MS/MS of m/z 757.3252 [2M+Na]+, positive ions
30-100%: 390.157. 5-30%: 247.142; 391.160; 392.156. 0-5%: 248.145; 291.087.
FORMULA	C16H25N5O3S
FRAGMENTS	390.157 C16H25N5NaO3S+; 247.142 C12H20N2NaO2+
GROUPS	amide, urea, piperidine, thiazole
SMILES	CC(C)CNC(=O)N1CCCC(CC(=O)Nc2ncc(C(N)=O)s2)C1
INSTRUMENT	Bruker timsTOF Pro 2
COLLISION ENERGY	60 eV
CCS	262.8
